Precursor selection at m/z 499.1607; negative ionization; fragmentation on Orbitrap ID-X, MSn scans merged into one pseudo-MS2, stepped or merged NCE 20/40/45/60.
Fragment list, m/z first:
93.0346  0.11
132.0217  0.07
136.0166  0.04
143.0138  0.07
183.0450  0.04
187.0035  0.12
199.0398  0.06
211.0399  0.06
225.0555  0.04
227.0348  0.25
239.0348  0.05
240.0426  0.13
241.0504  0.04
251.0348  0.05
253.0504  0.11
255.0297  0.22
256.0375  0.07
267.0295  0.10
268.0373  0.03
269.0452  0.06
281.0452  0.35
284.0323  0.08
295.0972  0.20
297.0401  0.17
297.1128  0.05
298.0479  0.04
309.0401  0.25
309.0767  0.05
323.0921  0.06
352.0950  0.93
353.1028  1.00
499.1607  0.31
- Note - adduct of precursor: [M-H]-
- Give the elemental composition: C26H28O10
- Compound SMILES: CC(C)=CCc1c(O)cc(O)c2c(=O)c(OC3OC(C)C(O)C(O)C3O)c(-c3ccc(O)cc3)oc12
- Known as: Baohuoside II
- Taxa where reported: Epimedium sagittatum, Epimedium wushanense, Epimedium pubescens, Epimedium grandiflorum and others
